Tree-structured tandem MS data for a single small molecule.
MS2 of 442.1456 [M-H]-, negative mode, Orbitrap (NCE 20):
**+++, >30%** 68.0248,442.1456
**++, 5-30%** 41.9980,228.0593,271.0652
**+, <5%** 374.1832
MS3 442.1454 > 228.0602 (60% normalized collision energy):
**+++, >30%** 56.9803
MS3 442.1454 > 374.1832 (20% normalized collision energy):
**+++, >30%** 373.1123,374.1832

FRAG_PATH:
C23H20N7OS- -(C11H10N4O)-> C12H10N3S-
Write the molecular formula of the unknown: C23H21N7OS. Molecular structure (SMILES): Cc1nn(C)c2nc(-c3cccs3)cc(C(=O)NCc3ccccc3Cn3cncn3)c12.
